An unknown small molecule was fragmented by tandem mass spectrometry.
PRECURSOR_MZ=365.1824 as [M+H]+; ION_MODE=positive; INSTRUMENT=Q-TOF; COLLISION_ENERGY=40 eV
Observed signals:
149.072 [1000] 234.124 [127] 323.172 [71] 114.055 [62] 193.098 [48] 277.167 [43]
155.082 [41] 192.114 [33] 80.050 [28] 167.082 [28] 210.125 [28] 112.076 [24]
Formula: C17H24N4O5
Groups: carboxylic acid, amide, morpholine, pyrazole
Smiles: CC(=O)N(CC(=O)O)CC1CN(C(=O)c2cc(C3CC3)n(C)n2)CCO1
